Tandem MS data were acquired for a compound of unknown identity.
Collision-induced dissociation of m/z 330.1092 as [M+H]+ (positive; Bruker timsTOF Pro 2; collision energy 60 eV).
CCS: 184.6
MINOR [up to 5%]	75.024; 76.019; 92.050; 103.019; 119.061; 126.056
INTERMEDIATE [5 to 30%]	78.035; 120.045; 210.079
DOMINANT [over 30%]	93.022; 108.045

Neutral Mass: 329.1012
Precursor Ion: C16H16N3O5+
Fragments: 210.079 C13H10N2O+; 120.045 C7H6NO+; 108.045 C6H6NO+; 93.022 C5H3NO+; 92.050 C6H6N+; 78.035 C5H4N+; 76.019 C5H2N+; 75.024 C6H3+
Formula: C16H15N3O5
Rdbe: 11
Smiles: COc1ccnc(C(=O)Nc2ccc(C(=O)NCC(=O)O)cc2)c1
